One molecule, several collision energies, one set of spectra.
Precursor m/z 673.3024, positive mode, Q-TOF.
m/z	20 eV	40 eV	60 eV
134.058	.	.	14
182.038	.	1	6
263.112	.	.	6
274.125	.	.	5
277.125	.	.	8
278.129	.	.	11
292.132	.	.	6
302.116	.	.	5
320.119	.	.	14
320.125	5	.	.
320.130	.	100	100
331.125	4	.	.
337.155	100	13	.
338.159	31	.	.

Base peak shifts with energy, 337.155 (C20H21N2O3+) first, then 320.130 (C20H18NO3+) at the top of the ramp.
ADDUCT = [2M+H]+
FRAGMENTS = 337.155 C20H21N2O3+; 320.130 C20H18NO3+; 134.058 C8H8NO+
FORMULA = C20H20N2O3
SMILES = Cc1ccc2c(CC(=O)NCc3cccc(C(N)=O)c3)coc2c1C
